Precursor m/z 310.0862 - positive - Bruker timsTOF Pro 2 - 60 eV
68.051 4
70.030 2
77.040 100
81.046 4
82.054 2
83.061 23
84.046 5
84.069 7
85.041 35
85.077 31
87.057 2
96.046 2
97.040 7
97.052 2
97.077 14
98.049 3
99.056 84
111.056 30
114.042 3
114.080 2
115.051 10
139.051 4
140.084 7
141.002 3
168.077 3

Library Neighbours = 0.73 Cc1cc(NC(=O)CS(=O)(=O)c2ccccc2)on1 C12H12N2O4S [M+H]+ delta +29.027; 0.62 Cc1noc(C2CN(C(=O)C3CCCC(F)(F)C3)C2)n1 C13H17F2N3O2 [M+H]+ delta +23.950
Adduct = [M+H]+
Neutral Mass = 309.0783
Candidate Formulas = C21H11NO2 (-0.2 ppm), C13H15N3O4S (+1.9 ppm), C10H13F2N3O6 (+5.4 ppm), C11H18ClFN3O2P (-6.5 ppm), C17H7N7 (+8.5 ppm); 56 CHNOPSFCl formulas within 10 ppm
Formula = C13H15N3O4S
Fragments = 115.051 C4H7N2O2+, 111.056 C5H7N2O+, 99.056 C4H7N2O+, 97.077 C5H9N2+, 85.077 C4H9N2+, 85.041 C3H5N2O+, 83.061 C4H7N2+, 77.040 C6H5+
Smiles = O=C1NCC2CN(S(=O)(=O)c3ccccc3)CCN2C1=O
